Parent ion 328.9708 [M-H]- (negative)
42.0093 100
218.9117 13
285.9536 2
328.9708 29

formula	C10H11BrN4O2S
fragments	218.9117 C6H4BrO2S-
smiles	CC(c1nnnn1C)S(=O)(=O)c1ccc(Br)cc1
instrument	Orbitrap ID-X
collision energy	NCE 20
